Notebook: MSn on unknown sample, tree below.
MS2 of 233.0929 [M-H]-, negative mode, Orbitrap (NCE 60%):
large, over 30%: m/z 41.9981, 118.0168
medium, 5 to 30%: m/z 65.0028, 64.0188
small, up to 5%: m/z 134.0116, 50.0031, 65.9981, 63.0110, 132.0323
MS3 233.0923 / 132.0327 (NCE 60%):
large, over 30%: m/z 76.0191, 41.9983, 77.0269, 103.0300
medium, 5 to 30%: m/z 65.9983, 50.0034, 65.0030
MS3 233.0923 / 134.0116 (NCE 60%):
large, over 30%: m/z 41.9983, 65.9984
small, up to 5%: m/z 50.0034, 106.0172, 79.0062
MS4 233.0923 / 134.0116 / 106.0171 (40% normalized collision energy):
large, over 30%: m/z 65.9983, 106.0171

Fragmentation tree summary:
C12H13N2O3-, minus C5H9O2 gives C7H4N2O-
C12H13N2O3-, minus C6H11O gives C6H2N2O2-, minus CO gives C5H2N2O-
formula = C12H14N2O3
smiles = CC(C)(C)Cc1noc2ncc(C(=O)O)cc12
